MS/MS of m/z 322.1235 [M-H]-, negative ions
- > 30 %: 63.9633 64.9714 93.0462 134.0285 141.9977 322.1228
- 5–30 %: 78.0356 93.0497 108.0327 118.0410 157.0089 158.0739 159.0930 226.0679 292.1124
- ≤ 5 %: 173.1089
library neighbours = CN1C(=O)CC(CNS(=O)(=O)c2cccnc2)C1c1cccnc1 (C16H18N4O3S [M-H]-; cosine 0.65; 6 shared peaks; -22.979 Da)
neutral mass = 323.1304
formula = C15H21N3O3S
smiles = O=S(=O)(NCC1CC1)c1cccnc1N1CC2CC2(CO)C1
instrument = Bruker timsTOF Pro 2
collision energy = 40 eV
ccs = 171.8
